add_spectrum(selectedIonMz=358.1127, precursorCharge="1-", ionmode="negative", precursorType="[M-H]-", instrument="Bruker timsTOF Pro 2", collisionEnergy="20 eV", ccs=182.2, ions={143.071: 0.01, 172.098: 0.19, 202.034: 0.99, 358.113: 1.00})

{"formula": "C16H22FNO5S", "groups": "carboxylic acid; sulfonamide; benzene ring; aryl fluoride", "smiles": "Cc1ccc(CS(=O)(=O)NCC(C(=O)O)C2CCOCC2)cc1F"}
